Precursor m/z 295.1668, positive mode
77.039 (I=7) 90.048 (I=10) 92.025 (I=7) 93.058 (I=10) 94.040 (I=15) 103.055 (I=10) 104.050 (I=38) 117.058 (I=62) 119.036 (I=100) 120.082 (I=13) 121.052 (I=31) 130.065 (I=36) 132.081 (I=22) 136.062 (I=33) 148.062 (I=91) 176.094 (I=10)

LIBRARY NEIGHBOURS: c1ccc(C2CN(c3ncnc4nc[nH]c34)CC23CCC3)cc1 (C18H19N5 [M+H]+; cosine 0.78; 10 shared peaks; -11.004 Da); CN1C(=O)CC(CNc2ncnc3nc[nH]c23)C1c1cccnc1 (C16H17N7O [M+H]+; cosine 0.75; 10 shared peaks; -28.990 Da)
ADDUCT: [M+H]+
NEUTRAL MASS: 294.1593
FORMULA: C16H18N6
FRAGMENTS: 148.062 C6H6N5+; 130.065 C9H8N+; 119.036 C5H3N4+; 117.058 C8H7N+; 104.050 C7H6N+
SMILES: CCn1cnc2c(NCC3(c4ccncc4)CC3)ncnc21
INSTRUMENT: Bruker timsTOF Pro 2
COLLISION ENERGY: 60 eV
CCS: 175.2
